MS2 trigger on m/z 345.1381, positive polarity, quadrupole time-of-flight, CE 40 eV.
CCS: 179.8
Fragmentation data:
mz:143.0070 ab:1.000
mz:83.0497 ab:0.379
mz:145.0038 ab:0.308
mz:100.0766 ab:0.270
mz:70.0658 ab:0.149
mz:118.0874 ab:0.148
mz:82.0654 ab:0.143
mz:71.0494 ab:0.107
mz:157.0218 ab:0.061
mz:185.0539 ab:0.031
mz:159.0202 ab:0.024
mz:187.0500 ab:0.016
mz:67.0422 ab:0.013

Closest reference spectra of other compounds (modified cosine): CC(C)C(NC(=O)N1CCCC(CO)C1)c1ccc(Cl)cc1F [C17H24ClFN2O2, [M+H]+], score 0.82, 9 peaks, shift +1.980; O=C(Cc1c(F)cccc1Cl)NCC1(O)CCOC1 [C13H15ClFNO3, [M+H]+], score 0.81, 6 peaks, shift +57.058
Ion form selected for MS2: [M+H]+
Which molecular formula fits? C16H22ClFN2O3
Annotate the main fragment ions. 143.0070 C7H5ClF+, 100.0766 C5H10NO+, 83.0497 C5H7O+
Canonical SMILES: OC1(CNC(=O)NC(c2ccc(Cl)cc2F)C(C)C)CCOC1
What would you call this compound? 1-[1-(4-chloro-2-fluorophenyl)-2-methylpropyl]-3-[(3-hydroxyoxolan-3-yl)methyl]urea
